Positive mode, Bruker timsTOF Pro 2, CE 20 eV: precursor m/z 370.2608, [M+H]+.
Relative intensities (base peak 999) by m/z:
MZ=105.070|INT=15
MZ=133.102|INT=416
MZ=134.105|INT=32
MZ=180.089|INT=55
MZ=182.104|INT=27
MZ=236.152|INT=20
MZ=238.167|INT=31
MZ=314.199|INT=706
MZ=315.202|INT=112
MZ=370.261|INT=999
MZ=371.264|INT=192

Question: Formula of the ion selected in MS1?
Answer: C21H32N5O+
Question: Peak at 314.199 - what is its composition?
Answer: C17H24N5O+
Question: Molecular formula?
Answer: C21H31N5O
Question: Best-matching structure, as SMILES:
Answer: CC(C)c1ccc(CN2CCN(C(=O)c3ncn(C(C)(C)C)n3)CC2)cc1
